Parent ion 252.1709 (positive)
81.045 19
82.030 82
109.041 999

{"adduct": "[M+H]+", "formula": "C13H21N3O2", "precursor_ion": "C13H22N3O2+", "fragments": "109.041 C5H5N2O+; 82.030 C4H4NO+", "smiles": "Cc1[nH]ncc1C(=O)N1CCC(CO)(C(C)C)C1", "instrument": "Bruker timsTOF Pro 2", "collision_energy": "60 eV", "ccs": "158.8"}
